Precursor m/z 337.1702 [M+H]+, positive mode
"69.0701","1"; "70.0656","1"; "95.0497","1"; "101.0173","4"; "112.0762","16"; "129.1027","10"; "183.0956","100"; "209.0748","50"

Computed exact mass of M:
336.1620
Best-fit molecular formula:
C16H24N4O2S
Structural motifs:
amide, urea, thiazole
Write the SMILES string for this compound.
NC(=O)CC1CC(NC(=O)Nc2ncc(C3CCCCC3)s2)C1
Instrument:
Bruker timsTOF Pro 2
CE:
40 eV
Collision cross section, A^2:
185.9
